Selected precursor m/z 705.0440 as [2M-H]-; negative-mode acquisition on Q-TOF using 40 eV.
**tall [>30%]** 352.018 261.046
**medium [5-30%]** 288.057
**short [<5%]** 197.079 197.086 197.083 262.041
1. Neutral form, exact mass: 353.0252
2. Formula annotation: C12H11N5O4S2
